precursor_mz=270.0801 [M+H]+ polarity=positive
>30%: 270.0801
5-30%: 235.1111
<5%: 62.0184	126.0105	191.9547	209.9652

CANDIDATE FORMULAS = C11H13FN3O2P (-0.4 ppm), C9H16FNO5S (-1.9 ppm), C15H12ClN3 (+3.2 ppm), C10H17F2NOS2 (+3.2 ppm), C14H17Cl2N (-3.6 ppm); 11 CHNOPSFCl formulas within 5 ppm
FORMULA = C15H12ClN3
PRECURSOR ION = C15H13ClN3+
FRAGMENTS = 235.1111 C15H13N3+
SMILES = Clc1ccc(Nc2cccc(-c3cn[nH]c3)c2)cc1
NAME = GKI-1
INSTRUMENT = Orbitrap ID-X
COLLISION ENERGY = 20% (normalized)
